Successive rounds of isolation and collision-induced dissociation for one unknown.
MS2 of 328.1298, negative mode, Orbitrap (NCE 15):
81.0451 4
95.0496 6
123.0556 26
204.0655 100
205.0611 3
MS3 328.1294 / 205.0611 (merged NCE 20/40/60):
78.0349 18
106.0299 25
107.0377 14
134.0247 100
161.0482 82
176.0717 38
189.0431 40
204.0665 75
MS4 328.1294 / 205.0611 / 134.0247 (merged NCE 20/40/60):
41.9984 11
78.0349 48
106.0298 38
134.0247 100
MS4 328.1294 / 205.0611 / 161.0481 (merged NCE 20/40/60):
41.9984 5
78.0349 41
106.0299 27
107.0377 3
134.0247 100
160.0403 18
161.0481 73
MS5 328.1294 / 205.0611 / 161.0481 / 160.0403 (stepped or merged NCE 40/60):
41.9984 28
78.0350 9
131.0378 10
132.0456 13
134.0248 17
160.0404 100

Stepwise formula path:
C17H18N3O4-, minus C7H9NO gives C10H9N2O3-, minus C3H5NO gives C7H4NO2-
C17H18N3O4-, minus C7H9NO gives C10H9N2O3-, minus CH2NO gives C9H7NO2-, minus H gives C9H6NO2-
Adduct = [M-H]-
Formula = C17H19N3O4
Smiles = COc1ccc(NC(=O)CCC(=O)NN=Cc2ccc(C)o2)cc1
